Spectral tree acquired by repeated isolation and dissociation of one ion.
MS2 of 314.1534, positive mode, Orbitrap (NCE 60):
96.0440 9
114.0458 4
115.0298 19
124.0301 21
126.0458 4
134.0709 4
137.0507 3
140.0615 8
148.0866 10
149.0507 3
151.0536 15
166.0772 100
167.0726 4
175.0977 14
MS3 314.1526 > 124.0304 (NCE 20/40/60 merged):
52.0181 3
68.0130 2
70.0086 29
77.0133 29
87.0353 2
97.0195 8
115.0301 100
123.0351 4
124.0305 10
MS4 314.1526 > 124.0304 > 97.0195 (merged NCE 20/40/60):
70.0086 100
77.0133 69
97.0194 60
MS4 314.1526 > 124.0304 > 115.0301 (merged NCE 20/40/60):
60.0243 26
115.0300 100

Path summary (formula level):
C15H17FN7+ -(C10H14N4)-> C5H3FN3+ -(CHN)-> C4H2FN2+
State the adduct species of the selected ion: [M+H]+
Molecular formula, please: C15H16FN7
Structure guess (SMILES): Cc1cc(N2CCN(c3ncc(F)cn3)CC2)n2nccc2n1
